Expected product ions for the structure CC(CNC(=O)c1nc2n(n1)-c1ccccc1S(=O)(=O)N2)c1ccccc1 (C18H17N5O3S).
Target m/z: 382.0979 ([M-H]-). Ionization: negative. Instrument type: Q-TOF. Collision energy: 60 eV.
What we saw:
66.009 94
90.035 7
92.014 2
103.969 7
104.038 4
115.030 16
116.037 66
117.045 8
118.029 100
132.032 50
133.040 28
142.041 8
145.052 5
146.035 12
153.996 3
156.044 33
157.052 68
173.047 11
221.013 69
